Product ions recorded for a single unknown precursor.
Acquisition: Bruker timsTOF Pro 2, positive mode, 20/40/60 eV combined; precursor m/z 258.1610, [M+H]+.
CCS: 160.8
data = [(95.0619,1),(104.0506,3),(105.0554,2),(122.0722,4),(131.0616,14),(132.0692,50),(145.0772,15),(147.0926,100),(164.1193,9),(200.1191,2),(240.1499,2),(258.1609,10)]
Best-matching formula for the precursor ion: C15H20N3O+
Formula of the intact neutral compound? C15H19N3O
Unsaturation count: 8
Which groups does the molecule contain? amide; pyrimidine
Structure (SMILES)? Cc1ccnc(C(NC(=O)C2CC=CC2)C2CC2)n1
State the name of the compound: N-[cyclopropyl(4-methylpyrimidin-2-yl)methyl]cyclopent-3-ene-1-carboxamide
